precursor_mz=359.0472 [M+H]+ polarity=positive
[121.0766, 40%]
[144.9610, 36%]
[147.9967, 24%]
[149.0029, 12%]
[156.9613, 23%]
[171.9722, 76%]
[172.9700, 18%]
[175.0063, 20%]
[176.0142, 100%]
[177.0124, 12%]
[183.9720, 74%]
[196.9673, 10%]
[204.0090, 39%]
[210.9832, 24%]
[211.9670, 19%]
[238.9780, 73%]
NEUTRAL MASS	358.0388
CANDIDATE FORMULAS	C13H13ClFN4O3P (+0.4 ppm), C13H7FN8O2S (+0.7 ppm), C17H12Cl2N4O (+3.1 ppm), C17H11ClF4O2 (+4.3 ppm), C11H19ClN2O5S2 (-6.9 ppm); 162 CHNOPSFCl formulas within 10 ppm
FORMULA	C17H12Cl2N4O
FRAGMENTS	238.9780 C10H5Cl2N2O+, 144.9610 C6H3Cl2+, 121.0766 C7H9N2+
GROUPS	amide, benzene ring, pyridine, pyrazole, aryl chloride
SMILES	O=C(c1cnn(-c2ccc(Cl)cc2Cl)c1)N1CCc2cnccc21
INSTRUMENT	Bruker timsTOF Pro 2
COLLISION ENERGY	60 eV
CCS	188.4
